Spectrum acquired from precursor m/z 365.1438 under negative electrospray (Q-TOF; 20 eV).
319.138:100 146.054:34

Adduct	[M+HCOO]-
Candidate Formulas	C15H25FO4S (-0.5 ppm), C11H24N6OS2 (+0.9 ppm), C16H18F2N4O (+2.3 ppm), C14H24O8 (-4.7 ppm), C10H23ClF2N4O3 (+9.1 ppm); 35 CHNOPSFCl formulas within 10 ppm
Formula	C16H18F2N4O
Groups	urea; benzene ring; pyrazole
Smiles	C(C(F)F)n1cc(NC(=O)NC2(c3ccccc3)CCC2)cn1
